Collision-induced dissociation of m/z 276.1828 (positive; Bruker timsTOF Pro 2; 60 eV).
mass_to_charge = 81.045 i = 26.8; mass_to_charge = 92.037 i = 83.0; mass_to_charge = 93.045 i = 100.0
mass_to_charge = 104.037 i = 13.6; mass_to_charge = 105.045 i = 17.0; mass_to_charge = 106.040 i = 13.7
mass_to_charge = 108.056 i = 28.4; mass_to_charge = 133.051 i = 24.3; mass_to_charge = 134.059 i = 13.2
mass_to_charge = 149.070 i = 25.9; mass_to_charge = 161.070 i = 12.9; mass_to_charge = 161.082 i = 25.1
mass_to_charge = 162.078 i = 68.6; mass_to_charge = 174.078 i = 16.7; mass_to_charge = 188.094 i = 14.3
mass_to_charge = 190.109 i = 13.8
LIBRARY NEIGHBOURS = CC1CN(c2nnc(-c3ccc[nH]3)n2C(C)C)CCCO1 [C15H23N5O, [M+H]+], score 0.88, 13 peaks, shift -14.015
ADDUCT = [M+H]+
CANDIDATE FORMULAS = C14H21N5O (+3.3 ppm), C14H29NS2 (+5.0 ppm), C13H25NO5 (+8.2 ppm); 8 CHNOPSFCl formulas within 10 ppm
FORMULA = C14H21N5O
RDBE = 7
SMILES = CCn1c(-c2ccc[nH]2)nnc1N1CCCOC(C)C1
